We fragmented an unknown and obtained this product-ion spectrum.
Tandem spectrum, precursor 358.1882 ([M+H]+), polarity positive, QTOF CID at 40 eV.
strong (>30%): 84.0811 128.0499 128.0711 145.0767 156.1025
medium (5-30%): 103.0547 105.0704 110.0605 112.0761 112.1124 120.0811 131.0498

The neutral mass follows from [M+H]+ as 358.1882 - 1.0073 = 357.1809 Da.
Filtering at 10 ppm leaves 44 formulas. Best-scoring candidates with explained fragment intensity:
C15H24FN5O4 -0.9 ppm, 93%
C18H23N5O3 +2.3 ppm, 100%
C12H24N9O2P +5.2 ppm, 100%
Candidate C18H23N5O3 preferred (+2.3 ppm, RDBE 10); candidates such as C12H24N9O2P achieve the same coverage only with more heteroatom kinds.
Formulas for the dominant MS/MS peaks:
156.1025 C8H14NO2+, loss of C10H10N4O
131.0498 C9H7O+, loss of C9H17N5O2
128.0711 C6H10NO2+, loss of C12H14N4O
128.0499 C9H6N+, loss of C9H18N4O3
120.0811 C8H10N+, loss of C10H14N4O3
110.0605 C6H8NO+, loss of C12H16N4O2
84.0811 C5H10N+, loss of C13H14N4O3; tetrahydropyridinium (piperidine type)
Solution: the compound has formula C18H23N5O3 and SMILES n1nncn1C(Cc1ccccc1)C(=O)N1CCCC(C(=O)OCC)C1.
